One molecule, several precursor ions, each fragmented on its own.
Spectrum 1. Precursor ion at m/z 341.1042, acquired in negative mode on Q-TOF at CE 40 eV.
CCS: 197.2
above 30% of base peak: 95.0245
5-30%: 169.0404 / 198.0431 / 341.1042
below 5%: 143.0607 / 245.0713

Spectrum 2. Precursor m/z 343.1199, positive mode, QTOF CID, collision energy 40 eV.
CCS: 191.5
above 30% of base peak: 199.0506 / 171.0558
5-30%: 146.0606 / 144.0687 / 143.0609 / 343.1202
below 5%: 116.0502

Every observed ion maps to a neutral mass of 342.1115 from 341.1042 as [M-H]-, 342.1126 from 343.1199 as [M+H]+.
{"formula": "C20H14N4O2", "fragments": "from the [M+H]+ precursor, 199.0506 C11H7N2O2+; 171.0558 C10H7N2O+; 144.0687 C9H8N2+; 143.0609 C9H7N2+", "smiles": "O=C(Nc1cccc2ncccc12)c1cccc(Oc2cnccn2)c1", "name": "3-(pyrazin-2-yloxy)-N-(quinolin-5-yl)benzamide"}
